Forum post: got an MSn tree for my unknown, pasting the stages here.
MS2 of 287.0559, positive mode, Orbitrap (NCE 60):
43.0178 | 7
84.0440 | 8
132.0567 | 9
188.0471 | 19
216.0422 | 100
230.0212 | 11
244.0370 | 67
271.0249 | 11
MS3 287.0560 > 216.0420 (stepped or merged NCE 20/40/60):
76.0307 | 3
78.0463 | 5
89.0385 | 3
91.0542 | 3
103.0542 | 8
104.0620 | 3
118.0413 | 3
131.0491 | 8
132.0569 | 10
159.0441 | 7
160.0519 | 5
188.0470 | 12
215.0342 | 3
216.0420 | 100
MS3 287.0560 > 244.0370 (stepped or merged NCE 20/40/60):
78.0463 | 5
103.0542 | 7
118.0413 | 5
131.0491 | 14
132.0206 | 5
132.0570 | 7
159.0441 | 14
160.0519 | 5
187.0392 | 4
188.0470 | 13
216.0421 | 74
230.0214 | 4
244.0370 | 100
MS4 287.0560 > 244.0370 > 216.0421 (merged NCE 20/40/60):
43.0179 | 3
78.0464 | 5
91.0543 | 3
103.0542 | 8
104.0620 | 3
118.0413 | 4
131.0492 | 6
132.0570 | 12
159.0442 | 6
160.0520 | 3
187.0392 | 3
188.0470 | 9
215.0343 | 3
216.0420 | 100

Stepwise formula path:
C15H11O6+ -(C3H3O2)-> C12H8O4+
C15H11O6+ -(C2H3O)-> C13H8O5+ -(CO)-> C12H8O4+
Question: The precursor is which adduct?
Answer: [M+H-H2O]+
Question: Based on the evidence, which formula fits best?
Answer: C15H12O7
Question: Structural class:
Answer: Benzopyrans / 1-benzopyrans
Question: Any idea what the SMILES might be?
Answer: COc1cc2oc3c(c(=O)c2c(C(=O)O)c1O)COC(C)=C3
